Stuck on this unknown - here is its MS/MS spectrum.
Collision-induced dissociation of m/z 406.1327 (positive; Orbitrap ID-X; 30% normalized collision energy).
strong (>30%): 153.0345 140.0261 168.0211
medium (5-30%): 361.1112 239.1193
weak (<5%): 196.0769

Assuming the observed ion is [M+H]+, M is 406.1327 - 1.0073 = 405.1254 Da.
formula_candidates=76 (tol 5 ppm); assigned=C20H21ClFN3O3; error=-0.3 ppm; rdbe=11
Product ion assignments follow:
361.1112 C19H19ClFN2O2+, loss of formamide (or NH3 + CO) (CH3NO)
239.1193 C12H16FN2O2+, loss of C8H6ClNO
168.0211 C8H7ClNO+, loss of C12H15FN2O2
153.0345 C8H6FO2+, loss of C12H16ClN3O
140.0261 C7H7ClN+, loss of C13H15FN2O3
Product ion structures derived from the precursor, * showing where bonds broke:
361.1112 *C(c1ccc(Cl)cc1)N1CCN(C(=O)c2cc(F)ccc2OC)CC1
239.1193 *N1CCN(C(=O)c2cc(F)ccc2OC)CC1
168.0211 *C(C(N)=O)c1ccc(Cl)cc1
153.0345 *C(=O)c1cc(F)ccc1OC
Taken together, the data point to COc1ccc(F)cc1C(=O)N1CCN(C(C(N)=O)c2ccc(Cl)cc2)CC1 (C20H21ClFN3O3).
